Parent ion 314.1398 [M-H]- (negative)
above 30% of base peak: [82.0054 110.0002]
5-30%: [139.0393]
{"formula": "C18H21NO4", "fragments": "82.0054 C4H2O2-", "smiles": "CCCCc1ccc(NC(=O)c2cc(=O)c(OCC)co2)cc1", "instrument": "Orbitrap ID-X", "collision_energy": "NCE 60%"}
